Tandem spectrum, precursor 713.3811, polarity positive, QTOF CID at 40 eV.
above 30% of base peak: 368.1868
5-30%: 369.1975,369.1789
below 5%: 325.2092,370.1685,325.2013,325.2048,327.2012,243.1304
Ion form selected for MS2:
[2M+Na]+
Deduce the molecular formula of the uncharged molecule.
C18H24FN5O
